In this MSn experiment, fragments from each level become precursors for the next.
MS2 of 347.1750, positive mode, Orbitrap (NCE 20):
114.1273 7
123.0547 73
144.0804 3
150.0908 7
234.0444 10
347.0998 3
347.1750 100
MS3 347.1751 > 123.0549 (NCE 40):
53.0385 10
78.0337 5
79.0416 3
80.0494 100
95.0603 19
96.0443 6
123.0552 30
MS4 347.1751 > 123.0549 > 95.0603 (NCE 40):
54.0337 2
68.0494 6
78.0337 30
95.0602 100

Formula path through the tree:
C22H23N2O2+ -(C16H16O)-> C6H7N2O+ -(CO)-> C5H7N2+
adduct: [M+H]+
formula: C22H22N2O2
name: N-[1-(4-ethoxyphenyl)-2-phenylethyl]isonicotinamide
smiles: O(CC)c1ccc(C(Cc2ccccc2)NC(=O)c2ccncc2)cc1
